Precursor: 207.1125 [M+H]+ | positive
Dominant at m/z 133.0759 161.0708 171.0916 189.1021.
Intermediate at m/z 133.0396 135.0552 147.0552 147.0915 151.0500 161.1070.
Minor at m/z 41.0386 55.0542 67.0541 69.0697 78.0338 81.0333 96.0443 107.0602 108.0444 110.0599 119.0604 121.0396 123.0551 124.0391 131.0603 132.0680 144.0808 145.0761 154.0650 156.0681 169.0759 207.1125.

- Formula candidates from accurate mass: C11H14N2O2 (-1.5 ppm), C6H15ClN6 (+2.7 ppm)
- Based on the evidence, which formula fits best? C11H14N2O2
- Assign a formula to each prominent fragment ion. 189.1021 C11H13N2O+; 161.0708 C9H9N2O+; 133.0759 C8H9N2+
- Please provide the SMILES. O=C(O)c1cccnc1N1CCCCC1
- Known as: 2-Piperidinonicotinic acid
- Which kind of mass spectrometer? Orbitrap ID-X
- Energy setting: NCE 45
